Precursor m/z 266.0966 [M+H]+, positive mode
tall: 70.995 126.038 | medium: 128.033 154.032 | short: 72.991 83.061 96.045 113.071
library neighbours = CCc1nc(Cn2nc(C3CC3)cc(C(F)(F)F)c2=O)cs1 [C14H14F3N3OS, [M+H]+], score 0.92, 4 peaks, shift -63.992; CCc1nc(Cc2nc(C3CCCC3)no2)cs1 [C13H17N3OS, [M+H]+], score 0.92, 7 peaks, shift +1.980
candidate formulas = C7H10F3N7O (-2.1 ppm), C12H15N3O2S (+3.1 ppm), C13H16NO3P (+9.6 ppm), C9H19N3O2S2 (-9.6 ppm); 24 CHNOPSFCl formulas within 10 ppm
formula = C12H15N3O2S
fragments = 126.038 C6H8NS+; 83.061 C4H7N2+
smiles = CCc1nc(Cc2nc(C3CCOC3)no2)cs1
instrument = Bruker timsTOF Pro 2
collision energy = 40 eV
ccs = 155.8
